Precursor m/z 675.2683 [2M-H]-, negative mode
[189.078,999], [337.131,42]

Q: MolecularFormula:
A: C18H18N4O3
Q: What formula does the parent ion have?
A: C36H35N8O6-
Q: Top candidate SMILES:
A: c1cccc(C(CNC(=O)c2cnc3cc(C)nn3c2C)C(=O)O)c1
Q: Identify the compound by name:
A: 3-({2,7-dimethylpyrazolo[1,5-a]pyrimidin-6-yl}formamido)-2-phenylpropanoic acid
Q: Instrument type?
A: Bruker timsTOF Pro 2
Q: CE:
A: 40 eV
Q: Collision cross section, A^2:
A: 254.9
